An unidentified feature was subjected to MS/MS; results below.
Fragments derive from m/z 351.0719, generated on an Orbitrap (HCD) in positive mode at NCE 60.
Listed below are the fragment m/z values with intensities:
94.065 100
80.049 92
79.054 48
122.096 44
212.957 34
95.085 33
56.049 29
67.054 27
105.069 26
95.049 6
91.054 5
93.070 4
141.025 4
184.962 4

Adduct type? [M+H]+
Formula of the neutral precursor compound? C17H16ClFN2OS
Anyone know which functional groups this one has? amide; benzene ring; thiophene; aryl fluoride; aryl chloride
Elucidated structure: O=C(NN=CC1CC2CCC1C2)c1sc2cc(F)ccc2c1Cl
